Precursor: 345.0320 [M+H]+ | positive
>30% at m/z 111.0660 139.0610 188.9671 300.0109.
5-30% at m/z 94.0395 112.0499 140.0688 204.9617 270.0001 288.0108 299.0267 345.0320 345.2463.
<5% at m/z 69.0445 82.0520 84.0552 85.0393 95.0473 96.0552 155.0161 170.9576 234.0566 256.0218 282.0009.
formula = C11H12N4O5S2
smiles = Cc1cc(S(=O)(=O)Nc2cnn(CC(N)=O)c2)sc1C(=O)O
instrument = Orbitrap ID-X
collision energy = 30% (normalized)
